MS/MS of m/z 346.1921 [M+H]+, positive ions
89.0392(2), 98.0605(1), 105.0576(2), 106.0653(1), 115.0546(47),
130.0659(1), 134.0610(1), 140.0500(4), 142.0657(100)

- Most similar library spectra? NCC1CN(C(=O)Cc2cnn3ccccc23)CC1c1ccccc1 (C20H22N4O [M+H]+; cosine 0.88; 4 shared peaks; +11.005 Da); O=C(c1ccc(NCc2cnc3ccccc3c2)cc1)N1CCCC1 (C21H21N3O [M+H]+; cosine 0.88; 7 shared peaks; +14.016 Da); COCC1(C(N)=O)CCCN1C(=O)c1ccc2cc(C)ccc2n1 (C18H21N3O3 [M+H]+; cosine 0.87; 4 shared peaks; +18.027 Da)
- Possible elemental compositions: C14H25ClFN7 (+1.2 ppm), C22H23N3O (+2.1 ppm), C15H28N3O4P (+8.9 ppm); 37 CHNOPSFCl formulas within 10 ppm
- Formula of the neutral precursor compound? C22H23N3O
- Assign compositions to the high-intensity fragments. 142.0657 C10H8N+; 140.0500 C10H6N+
- Elucidated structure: Cc1cc(C(=O)N2CCCC2)ccc1NCc1cnc2ccccc2c1
- Which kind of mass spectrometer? Bruker timsTOF Pro 2
- CE: 60 eV
- CCS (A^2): 181.2
